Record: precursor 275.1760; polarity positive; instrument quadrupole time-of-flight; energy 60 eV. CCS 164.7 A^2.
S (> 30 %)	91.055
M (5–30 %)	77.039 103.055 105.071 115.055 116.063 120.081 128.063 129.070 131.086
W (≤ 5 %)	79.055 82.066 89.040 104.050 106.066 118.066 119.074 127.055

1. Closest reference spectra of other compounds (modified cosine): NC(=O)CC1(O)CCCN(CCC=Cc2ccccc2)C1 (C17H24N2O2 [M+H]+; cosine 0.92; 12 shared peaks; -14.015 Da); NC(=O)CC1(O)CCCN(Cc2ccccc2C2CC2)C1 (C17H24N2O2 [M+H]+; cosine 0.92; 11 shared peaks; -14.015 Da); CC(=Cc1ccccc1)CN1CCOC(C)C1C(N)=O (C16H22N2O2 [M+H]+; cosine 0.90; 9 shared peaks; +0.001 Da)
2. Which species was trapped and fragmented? [M+H]+
3. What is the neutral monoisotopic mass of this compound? 274.1681
4. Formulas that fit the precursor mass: C16H22N2O2 (+2.2 ppm), C14H27O3P (-3.9 ppm), C11H23ClN6 (+5.3 ppm), C11H22F4N2O (+6.9 ppm); 8 CHNOPSFCl formulas within 10 ppm
5. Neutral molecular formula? C16H22N2O2
6. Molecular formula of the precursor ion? C16H23N2O2+
7. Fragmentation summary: 131.086 C10H11+; 129.070 C10H9+; 128.063 C10H8+; 116.063 C9H8+; 115.055 C9H7+; 105.071 C8H9+; 103.055 C8H7+; 91.055 C7H7+
8. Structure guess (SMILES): CC(C)(C#N)CC(=O)NCC(CCO)c1ccccc1
9. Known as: 3-cyano-N-(4-hydroxy-2-phenylbutyl)-3,3-dimethylpropanamide
